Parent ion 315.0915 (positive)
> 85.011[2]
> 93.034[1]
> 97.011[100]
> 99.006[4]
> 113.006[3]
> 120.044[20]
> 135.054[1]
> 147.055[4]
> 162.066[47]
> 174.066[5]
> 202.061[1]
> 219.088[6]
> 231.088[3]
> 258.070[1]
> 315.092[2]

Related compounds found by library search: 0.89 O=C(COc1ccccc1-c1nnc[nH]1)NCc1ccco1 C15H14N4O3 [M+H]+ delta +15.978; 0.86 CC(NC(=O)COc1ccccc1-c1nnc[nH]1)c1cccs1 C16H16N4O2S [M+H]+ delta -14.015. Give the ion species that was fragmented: [M+H]+. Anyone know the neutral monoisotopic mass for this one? 314.0837. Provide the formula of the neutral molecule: C15H14N4O2S. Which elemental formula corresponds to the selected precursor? C15H15N4O2S+. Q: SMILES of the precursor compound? O=C(COc1cccc(-c2nnc[nH]2)c1)NCc1cccs1. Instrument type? Bruker timsTOF Pro 2. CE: 40 eV. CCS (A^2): 182.0.
